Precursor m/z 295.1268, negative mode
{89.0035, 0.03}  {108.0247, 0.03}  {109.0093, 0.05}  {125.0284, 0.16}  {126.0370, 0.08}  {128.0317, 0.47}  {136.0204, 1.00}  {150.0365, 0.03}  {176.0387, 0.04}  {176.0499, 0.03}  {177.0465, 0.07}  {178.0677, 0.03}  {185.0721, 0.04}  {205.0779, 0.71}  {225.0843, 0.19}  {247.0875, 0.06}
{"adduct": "[M-H]-", "candidate_formulas": "C15H18F2N2O2 (+1.5 ppm), C13H23F2O3P (-4.1 ppm), C10H21FN4O3S (+7.6 ppm); 26 CHNOPSFCl formulas within 10 ppm", "formula": "C15H18F2N2O2", "rdbe": "7", "smiles": "C(C)(C)C(=O)N1CCCC1C(=O)Nc1cc(F)ccc1F", "name": "N-(2,5-difluorophenyl)-1-(2-methylpropanoyl)pyrrolidine-2-carboxamide", "instrument": "Bruker timsTOF Pro 2", "collision_energy": "40 eV", "ccs": "167.6"}
